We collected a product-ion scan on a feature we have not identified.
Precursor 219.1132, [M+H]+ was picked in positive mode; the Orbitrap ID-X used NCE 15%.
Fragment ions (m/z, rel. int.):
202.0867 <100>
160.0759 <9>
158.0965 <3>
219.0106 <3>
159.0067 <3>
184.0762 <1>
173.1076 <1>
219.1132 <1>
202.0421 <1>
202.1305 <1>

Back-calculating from [M+H]+, 219.1132 - 1.0073 yields a neutral mass of 218.1059 Da.
Candidate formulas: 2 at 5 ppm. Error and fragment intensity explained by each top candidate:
C12H14N2O2 +1.8 ppm, 96%
C9H15FN2O3 -3.4 ppm, 85%
The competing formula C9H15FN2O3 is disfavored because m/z 158.0965, explained by C12H14N2O2 as C11H12N+, is not a subformula ion of it.
C12H14N2O2 (+1.8 ppm, RDBE 7) gives the best fit to the product ions.
Working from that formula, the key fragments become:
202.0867 C12H12NO2+, loss of ammonia (H3N)
160.0759 C10H10NO+, loss of C2H5NO
158.0965 C11H12N+, loss of CH3NO2
Portions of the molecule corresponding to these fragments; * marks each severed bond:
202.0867 *C(Cc1cn(C)c2ccccc12)C(=O)O
158.0965 *C(*)Cc1cn(C)c2ccccc12
What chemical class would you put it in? Organoheterocyclic compounds > Indoles and derivatives > Indolyl carboxylic acids and derivatives
Final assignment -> 1-Methyl-L-tryptophan, C12H14N2O2, Cn1cc(CC(N)C(=O)O)c2ccccc21
